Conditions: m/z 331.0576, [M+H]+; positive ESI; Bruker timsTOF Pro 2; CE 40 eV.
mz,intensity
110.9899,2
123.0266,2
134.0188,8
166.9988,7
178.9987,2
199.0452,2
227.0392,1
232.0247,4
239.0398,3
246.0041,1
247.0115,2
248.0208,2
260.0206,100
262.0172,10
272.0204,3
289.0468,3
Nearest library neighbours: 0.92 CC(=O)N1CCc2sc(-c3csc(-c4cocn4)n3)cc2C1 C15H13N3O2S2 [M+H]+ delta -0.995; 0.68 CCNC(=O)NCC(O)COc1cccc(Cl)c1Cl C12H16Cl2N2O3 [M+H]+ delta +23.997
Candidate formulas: C14H8F2N6S (+1.2 ppm), C16H14N2O2S2 (+2.0 ppm), C21H8F2O2 (+3.3 ppm); 104 CHNOPSFCl formulas within 10 ppm
Formula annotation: C16H14N2O2S2
What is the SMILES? CC(=O)N1CCc2sc(-c3csc(-c4ccco4)n3)cc2C1
